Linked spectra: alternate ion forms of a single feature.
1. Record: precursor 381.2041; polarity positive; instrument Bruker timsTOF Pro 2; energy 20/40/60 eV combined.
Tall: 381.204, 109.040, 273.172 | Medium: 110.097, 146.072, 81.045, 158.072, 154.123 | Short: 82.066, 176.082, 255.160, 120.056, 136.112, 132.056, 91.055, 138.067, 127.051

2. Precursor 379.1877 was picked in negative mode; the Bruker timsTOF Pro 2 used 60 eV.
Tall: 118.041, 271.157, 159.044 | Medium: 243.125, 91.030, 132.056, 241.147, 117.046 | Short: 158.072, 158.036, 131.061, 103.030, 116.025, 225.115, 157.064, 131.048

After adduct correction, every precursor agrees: 380.1968 from 381.2041 as [M+H]+; 380.1950 from 379.1877 as [M-H]-.
Molecular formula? C20H24N6O2
Fragment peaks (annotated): from the [M-H]- precursor, 271.157 C15H19N4O-; 243.125 C13H15N4O-; 132.056 C7H6N3-; 118.041 C6H4N3-; 91.030 C5H3N2-
Write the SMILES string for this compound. Cc1nc(C(=O)N2CCC(C3OCCC3Nc3ccc(C#N)cn3)CC2)c[nH]1
